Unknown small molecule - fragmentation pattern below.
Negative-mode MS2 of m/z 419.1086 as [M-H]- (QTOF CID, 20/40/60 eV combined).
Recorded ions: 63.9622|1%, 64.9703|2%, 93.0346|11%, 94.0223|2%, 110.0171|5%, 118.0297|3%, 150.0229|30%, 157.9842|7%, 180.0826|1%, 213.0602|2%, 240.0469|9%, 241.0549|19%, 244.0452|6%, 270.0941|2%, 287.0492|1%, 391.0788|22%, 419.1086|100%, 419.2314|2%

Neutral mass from [M-H]-: 419.1086 + 1.0073 = 420.1159 Da.
Mass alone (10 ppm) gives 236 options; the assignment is C20H21FN2O5S, error +0.8 ppm, RDBE 11.
Interpretation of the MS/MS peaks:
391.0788 C18H16FN2O5S-, loss of ethylene (C2H4)
244.0452 C10H11FNO3S-, loss of C10H9NO2
240.0469 C14H7FNO2-, loss of C6H13NO3S
157.9842 C6H3FO2S-, loss of C14H17N2O3
150.0229 C4H8NO3S-, loss of C16H12FNO2
118.0297 C7H4NO-, loss of C13H16FNO4S
93.0346 C6H5O-, loss of C14H15FN2O4S
Substructure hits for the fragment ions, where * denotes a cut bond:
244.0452 *c1ccc(F)c(S(=O)(=O)N2CCOCC2)c1
157.9842 *c1ccc(F)c(S(*)(=O)=O)c1
150.0229 *S(=O)(=O)N1CCOCC1
93.0346 *Oc1ccccc1*
Formula C20H21FN2O5S - structure O=C(NC1CCOc2ccccc21)c1ccc(F)c(S(=O)(=O)N2CCOCC2)c1.
